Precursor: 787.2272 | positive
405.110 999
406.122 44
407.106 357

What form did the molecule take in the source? [2M+Na]+. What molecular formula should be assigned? C20H19ClN4O2. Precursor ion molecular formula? C40H38Cl2N8NaO4+. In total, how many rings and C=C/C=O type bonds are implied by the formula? 13. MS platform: Bruker timsTOF Pro 2. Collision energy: 60 eV. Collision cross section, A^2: 261.8.
